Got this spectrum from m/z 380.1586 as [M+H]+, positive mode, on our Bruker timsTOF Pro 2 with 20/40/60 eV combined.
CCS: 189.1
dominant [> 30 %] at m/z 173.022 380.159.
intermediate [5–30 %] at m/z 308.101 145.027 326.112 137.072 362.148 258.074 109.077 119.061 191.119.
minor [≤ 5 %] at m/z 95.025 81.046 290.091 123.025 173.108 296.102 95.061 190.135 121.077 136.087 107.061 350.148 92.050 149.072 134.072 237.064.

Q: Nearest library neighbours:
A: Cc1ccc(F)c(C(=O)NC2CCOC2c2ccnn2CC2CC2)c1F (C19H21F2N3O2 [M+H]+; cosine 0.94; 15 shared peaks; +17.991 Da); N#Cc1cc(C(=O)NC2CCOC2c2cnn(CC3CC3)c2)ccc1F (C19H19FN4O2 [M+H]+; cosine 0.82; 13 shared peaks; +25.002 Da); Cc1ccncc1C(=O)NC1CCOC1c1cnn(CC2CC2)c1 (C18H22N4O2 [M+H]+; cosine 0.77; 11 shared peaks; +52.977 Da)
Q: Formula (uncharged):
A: C19H20F3N3O2
Q: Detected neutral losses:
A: H2O (water) to 362.148
Q: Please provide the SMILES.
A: O=C(NC1CCOC1c1ccnn1CC1CC1)c1ccc(C(F)F)cc1F
